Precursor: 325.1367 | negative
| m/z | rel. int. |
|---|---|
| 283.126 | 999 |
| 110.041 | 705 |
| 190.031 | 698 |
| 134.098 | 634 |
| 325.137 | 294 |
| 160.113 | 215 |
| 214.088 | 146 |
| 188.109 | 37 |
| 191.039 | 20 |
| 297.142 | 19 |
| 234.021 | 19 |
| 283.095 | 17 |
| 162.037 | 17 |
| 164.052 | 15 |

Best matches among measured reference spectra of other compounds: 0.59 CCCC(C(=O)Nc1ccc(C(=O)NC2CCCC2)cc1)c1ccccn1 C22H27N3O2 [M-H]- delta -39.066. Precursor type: [M-H]-. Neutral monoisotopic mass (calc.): 326.1431. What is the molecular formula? C19H19FN2O2. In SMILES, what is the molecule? CC(C)c1ccc(NC2CC(=O)N(c3ccc(F)cc3)C2=O)cc1. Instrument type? Orbitrap ID-X. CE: 20% (normalized).
